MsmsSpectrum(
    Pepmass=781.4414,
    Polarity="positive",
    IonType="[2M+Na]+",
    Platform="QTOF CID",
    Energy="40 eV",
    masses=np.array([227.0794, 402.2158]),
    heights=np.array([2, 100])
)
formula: C23H29N3O2
fragments: 402.2158 C23H29N3NaO2+
groups: amide; urea; benzene ring; piperidine
smiles: CC(=O)Nc1cccc(C(C)NC(=O)N2CCC(Cc3ccccc3)CC2)c1
